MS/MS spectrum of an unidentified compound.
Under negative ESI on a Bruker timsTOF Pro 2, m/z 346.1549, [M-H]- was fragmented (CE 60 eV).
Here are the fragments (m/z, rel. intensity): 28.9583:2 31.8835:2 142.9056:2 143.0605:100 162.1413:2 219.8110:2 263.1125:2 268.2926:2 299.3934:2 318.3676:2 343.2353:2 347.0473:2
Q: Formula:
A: C21H21N3O2
Q: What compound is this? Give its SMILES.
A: O=C(NCC1CCOC1c1ccccc1)c1c[nH]nc1-c1ccccc1
